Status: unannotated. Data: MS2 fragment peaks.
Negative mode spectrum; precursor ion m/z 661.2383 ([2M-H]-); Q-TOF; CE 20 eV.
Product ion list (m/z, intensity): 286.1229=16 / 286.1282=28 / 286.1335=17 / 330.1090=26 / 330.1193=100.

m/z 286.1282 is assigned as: C17H20NOS-. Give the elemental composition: C18H21NO3S. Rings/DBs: 9. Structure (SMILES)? O=C(O)c1cc(CN2CCC(c3ccccc3)C(CO)C2)cs1.
